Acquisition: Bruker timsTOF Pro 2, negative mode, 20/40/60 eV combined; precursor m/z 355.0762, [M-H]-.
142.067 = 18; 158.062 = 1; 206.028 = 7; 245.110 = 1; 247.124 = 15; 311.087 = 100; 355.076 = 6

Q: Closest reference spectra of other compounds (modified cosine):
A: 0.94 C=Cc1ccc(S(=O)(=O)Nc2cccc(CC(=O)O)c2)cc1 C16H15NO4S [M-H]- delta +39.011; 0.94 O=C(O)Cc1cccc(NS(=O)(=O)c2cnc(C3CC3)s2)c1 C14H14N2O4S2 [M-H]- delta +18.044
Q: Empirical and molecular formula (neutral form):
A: C18H16N2O4S
Q: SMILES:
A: Cc1ccc(S(=O)(=O)Nc2cccc(CC(=O)O)c2)c2cccnc12
Q: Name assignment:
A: 2-[3-(8-methylquinoline-5-sulfonamido)phenyl]acetic acid
